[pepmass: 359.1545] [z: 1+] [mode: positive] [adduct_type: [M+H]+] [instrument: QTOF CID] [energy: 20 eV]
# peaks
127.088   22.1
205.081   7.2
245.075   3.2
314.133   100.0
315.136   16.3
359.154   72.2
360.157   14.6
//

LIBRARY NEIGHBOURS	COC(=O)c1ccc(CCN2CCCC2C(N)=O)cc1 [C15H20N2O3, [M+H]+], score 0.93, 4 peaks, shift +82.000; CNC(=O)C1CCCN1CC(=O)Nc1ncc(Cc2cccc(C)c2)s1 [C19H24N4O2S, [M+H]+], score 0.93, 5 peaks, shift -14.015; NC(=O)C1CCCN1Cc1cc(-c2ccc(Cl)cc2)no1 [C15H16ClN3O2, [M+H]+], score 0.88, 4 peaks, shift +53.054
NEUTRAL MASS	358.1463
FORMULA	C18H22N4O2S
PRECURSOR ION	C18H23N4O2S+
SMILES	Cc1cccc(Cc2cnc(NC(=O)CN3CCCC3C(N)=O)s2)c1
